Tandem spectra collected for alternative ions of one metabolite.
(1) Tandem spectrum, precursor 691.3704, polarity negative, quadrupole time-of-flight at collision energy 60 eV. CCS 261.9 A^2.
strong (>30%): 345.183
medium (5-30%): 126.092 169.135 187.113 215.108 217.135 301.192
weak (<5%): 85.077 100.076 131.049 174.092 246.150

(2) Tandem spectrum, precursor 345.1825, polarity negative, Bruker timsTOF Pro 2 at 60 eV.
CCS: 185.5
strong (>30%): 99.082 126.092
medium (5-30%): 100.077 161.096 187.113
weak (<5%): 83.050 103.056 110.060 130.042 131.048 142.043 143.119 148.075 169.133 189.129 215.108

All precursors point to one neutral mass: 346.1888 from 691.3704 as [2M-H]-; 346.1898 from 345.1825 as [M-H]-.
formula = C19H26N2O4
fragments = from the [2M-H]- precursor, 345.183 C19H25N2O4-, 301.192 C18H25N2O2-, 215.108 C14H15O2-, 169.135 C9H17N2O-, 126.092 C7H12NO-
smiles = O=C(N1CCN(C(=O)CCc2ccc(C(=O)O)cc2)CC1)C(C)(C)C
name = 4-{3-[4-(2,2-dimethylpropanoyl)piperazin-1-yl]-3-oxopropyl}benzoic acid
